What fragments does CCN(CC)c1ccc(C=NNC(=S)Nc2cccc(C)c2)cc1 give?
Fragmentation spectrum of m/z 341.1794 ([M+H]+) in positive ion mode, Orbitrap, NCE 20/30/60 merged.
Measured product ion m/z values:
strong (>30%): 149.120 161.107 175.123 176.131 234.106
medium (5-30%): 131.060 147.091 341.179
